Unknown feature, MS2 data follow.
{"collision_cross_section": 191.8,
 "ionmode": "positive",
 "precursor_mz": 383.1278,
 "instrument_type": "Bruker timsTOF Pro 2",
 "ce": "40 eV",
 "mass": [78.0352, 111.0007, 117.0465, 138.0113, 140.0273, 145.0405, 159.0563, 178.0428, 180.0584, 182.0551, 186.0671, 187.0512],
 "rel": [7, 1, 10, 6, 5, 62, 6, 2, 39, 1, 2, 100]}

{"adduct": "[M+H]+", "formula": "C20H19ClN4O2", "smiles": "Cc1onc(-c2ccccn2)c1C(=O)NC1CCN(c2cccc(Cl)c2)C1"}
